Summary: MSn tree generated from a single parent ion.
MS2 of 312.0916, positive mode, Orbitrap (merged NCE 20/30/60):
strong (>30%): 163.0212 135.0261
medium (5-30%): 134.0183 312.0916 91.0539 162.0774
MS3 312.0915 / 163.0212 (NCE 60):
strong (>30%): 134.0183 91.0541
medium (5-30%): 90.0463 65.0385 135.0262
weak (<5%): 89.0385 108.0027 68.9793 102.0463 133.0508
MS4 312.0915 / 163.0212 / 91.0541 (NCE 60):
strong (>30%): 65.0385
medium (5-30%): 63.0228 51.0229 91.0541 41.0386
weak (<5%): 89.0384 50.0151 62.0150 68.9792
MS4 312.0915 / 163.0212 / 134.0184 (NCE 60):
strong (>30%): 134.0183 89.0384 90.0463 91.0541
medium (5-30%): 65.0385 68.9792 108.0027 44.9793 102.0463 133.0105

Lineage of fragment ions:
C15H14N5OS+, minus C6H7N5 gives C9H7OS+, minus CHO gives C8H6S+
Question: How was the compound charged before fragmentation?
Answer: [M+H]+
Question: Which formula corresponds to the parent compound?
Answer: C15H13N5OS
Question: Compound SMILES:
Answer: Cn1ncc2c(NCc3cc(-c4ccoc4)cs3)ncnc21
